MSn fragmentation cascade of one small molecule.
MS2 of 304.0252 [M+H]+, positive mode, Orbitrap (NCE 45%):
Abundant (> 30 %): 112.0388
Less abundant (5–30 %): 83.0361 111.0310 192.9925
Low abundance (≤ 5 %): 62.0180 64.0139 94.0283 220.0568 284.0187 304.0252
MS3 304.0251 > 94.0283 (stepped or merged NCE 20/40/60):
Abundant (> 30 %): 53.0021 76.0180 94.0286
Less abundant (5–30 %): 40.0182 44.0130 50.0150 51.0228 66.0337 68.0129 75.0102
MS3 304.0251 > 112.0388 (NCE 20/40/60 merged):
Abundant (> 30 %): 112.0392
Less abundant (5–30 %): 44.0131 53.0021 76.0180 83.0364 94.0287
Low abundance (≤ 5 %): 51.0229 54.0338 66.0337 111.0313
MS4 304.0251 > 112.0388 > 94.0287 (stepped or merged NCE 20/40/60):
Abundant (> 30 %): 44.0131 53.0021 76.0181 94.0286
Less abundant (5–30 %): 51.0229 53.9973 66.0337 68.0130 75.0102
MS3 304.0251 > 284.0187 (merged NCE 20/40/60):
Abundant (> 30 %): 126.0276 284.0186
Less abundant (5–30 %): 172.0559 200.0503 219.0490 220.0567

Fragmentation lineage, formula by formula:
C12H9F3NO3S+ -(C7H5F3O2S)-> C5H4NO+
C12H9F3NO3S+ -(FH)-> C12H8F2NO3S+
Formula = C12H8F3NO3S
Smiles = c1nc(S(=O)(=O)c2cccc(C(F)(F)F)c2)ccc1O
